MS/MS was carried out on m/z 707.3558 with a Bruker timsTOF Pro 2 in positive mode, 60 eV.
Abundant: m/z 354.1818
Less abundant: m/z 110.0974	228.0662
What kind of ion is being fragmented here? [2M+H]+
Molecular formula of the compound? C20H23N3O3
Putative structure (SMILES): c1c(C(=O)NC2CN3CCC2CC3)ccc(C)c1NC(=O)c1ccco1
